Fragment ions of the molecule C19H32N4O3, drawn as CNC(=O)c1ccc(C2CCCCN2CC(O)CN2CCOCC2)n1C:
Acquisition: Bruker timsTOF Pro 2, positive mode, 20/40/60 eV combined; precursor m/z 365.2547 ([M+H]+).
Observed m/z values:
x:100.076 i:100; x:365.255 i:73; x:205.134 i:26; x:144.102 i:24; x:148.112 i:10; x:94.065 i:7; x:98.060 i:6; x:236.176 i:6; x:213.161 i:5; x:130.087 i:4; x:203.118 i:4; x:70.065 i:3; x:134.097 i:3; x:84.081 i:3; x:114.092 i:3; x:120.081 i:3
